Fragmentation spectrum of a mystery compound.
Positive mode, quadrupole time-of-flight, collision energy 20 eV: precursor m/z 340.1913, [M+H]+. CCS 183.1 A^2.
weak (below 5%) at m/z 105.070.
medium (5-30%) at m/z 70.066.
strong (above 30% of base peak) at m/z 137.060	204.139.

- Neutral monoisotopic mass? 339.1834
- Write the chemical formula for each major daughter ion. 204.139 C13H18NO+; 137.060 C8H9O2+; 70.066 C4H8N+
- Formula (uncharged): C21H25NO3
- RDB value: 10
- Annotation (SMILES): O(C)c1cc(CN(C(=O)CC(C)c2ccccc2)C2CC2)ccc1O
